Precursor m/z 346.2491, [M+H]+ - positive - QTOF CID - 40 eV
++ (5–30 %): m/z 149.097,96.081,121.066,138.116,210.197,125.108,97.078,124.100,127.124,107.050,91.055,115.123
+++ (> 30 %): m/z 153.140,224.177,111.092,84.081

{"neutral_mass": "345.2416", "formula": "C20H31N3O2", "smiles": "CCC(Oc1ccccc1C)C(=O)N1CC(N2CCN(CC)CC2)C1"}
